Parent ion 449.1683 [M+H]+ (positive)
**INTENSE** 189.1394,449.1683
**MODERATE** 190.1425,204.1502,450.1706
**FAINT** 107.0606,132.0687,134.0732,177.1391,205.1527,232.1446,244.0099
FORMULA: C21H28N4O3S2
PRECURSOR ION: C21H29N4O3S2+
SMILES: O=C(NCc1ccc(N2CCCCCC2)nc1)c1sccc1S(=O)(=O)N1CCCC1
INSTRUMENT: Bruker timsTOF Pro 2
COLLISION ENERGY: stepped 20/40/60 eV
CCS: 206.3
